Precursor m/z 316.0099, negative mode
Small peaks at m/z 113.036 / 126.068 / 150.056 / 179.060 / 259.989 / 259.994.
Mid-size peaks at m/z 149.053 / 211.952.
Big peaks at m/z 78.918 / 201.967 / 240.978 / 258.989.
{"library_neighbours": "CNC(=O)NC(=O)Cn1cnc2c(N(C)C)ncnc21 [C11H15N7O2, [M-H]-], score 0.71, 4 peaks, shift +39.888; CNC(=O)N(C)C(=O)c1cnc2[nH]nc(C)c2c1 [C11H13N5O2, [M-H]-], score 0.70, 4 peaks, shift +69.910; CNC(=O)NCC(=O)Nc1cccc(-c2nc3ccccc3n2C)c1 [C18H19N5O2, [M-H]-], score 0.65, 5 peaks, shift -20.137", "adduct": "[M-H]-", "neutral_mass": "317.0175", "formula": "C11H13BrFN3O2", "fragments": "258.989 C9H9BrFN2O-, 240.978 C9H7BrFN2-, 201.967 C7H6BrFN-, 149.053 C8H6FN2-, 78.918 Br-", "groups": "amide; urea; benzene ring; aryl fluoride; aryl bromide", "name": "N-(5-bromo-4-fluoro-2-methylphenyl)-2-[(methylcarbamoyl)amino]acetamide", "smiles": "CNC(=O)NCC(=O)Nc1cc(Br)c(F)cc1C", "instrument": "Bruker timsTOF Pro 2", "collision_energy": "40 eV", "ccs": "245.8"}
